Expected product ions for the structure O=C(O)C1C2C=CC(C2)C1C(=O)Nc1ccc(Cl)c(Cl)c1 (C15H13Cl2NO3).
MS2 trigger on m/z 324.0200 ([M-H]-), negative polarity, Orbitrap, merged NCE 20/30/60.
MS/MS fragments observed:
91.055 3 C7H7-
119.050 4 C8H7O-
159.972 100 C6H4Cl2N-
163.040 8 C9H7O3-
213.983 26 C9H6Cl2NO-
257.973 16 C10H6Cl2NO3-
280.030 2 C14H12Cl2NO-
324.020 10 C15H12Cl2NO3-
